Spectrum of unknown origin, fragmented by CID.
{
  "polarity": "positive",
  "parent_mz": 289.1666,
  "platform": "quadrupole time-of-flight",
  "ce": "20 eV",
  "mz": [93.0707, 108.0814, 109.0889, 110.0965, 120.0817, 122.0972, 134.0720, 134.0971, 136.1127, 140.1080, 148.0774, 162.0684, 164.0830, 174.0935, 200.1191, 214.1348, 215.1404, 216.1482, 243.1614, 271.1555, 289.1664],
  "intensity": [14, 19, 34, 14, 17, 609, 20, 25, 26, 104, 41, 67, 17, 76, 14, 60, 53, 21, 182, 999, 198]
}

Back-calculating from [M+H]+, 289.1666 - 1.0073 yields a neutral mass of 288.1593 Da.
Against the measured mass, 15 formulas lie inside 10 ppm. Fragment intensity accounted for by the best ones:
C7H22ClFN8O +1.4 ppm, 73%
C12H21FN4O3 -1.5 ppm, 56%
C15H20N4O2 +2.4 ppm, 94%
C13H25N2O3P -3.3 ppm, 53%
C8H17FN10O +7.8 ppm, 82%
Result: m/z 243.1614 explained (C14H19N4+, C15H20N4O2); not explained (C8H17FN10O).
Fragment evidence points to C15H20N4O2; deviation +2.4 ppm, 8 rings plus double bonds.
Assign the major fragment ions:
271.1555 C15H19N4O+, loss of water (H2O)
243.1614 C14H19N4+, loss of CH2O2
174.0935 C11H12NO+, loss of C4H9N3O
140.1080 C8H14NO+, loss of C7H7N3O
122.0972 C8H12N+, loss of C7H9N3O2
Q: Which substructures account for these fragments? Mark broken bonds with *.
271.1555 *C1(C2CC2)CCN(Cc2cc(-c3cnn(C)c3)no2)C1
140.1080 *CN1CCC(O)(C2CC2)C1
122.0972 *CN1CCC(*)(C2CC2)C1
Formula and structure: C15H20N4O2; Cn1cc(-c2cc(CN3CCC(O)(C4CC4)C3)on2)cn1
